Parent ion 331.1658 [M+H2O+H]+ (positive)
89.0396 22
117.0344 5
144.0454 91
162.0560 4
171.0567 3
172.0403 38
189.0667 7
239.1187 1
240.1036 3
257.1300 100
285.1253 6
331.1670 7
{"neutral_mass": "312.1474", "formula": "C18H20N2O3", "precursor_ion": "C18H23N2O4+", "smiles": "COc1ccc(-c2cncc(C(=O)N3CCOC(C)C3)c2)cc1", "instrument": "Bruker timsTOF Pro 2", "collision_energy": "stepped 20/40/60 eV", "ccs": "178.4"}
